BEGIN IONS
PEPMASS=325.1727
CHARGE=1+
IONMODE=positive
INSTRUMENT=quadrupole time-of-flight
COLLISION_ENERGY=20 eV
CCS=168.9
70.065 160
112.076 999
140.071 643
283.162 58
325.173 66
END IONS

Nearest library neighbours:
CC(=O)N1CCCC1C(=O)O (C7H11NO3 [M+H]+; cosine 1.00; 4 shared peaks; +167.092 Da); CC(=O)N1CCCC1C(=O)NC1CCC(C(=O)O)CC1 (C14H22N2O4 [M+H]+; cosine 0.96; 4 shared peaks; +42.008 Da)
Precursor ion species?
[M+H]+
Exact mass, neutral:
324.1649
Which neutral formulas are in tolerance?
C17H22F2N2O2 (+1.5 ppm), C17H25FN2OS (-5.4 ppm), C12H20F4N6 (-9.7 ppm); 32 CHNOPSFCl formulas within 10 ppm
Which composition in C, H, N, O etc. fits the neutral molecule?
C17H22F2N2O2
Signature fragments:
70.065 = pyrrolinium (proline/pyrrolidine immonium)
Functional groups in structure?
amide, benzene ring, pyrrolidine, aryl fluoride
Enter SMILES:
CC(=O)N1CCCC1C(=O)NC(C)CCc1ccc(F)c(F)c1
